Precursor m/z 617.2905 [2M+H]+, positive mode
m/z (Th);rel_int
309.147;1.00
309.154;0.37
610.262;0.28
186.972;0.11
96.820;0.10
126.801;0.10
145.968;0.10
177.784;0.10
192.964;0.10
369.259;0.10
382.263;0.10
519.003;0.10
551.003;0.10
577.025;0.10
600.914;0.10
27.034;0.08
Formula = C13H20N6OS
Precursor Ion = C26H41N12O2S2+
Rdbe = 7
Smiles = COC(C)c1nsc(NC(C)c2nnc3n2CCCC3)n1
Name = 3-(1-methoxyethyl)-N-(1-{5H,6H,7H,8H-[1,2,4]triazolo[4,3-a]pyridin-3-yl}ethyl)-1,2,4-thiadiazol-5-amine
Instrument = Bruker timsTOF Pro 2
Collision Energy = 20 eV
Ccs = 221.6
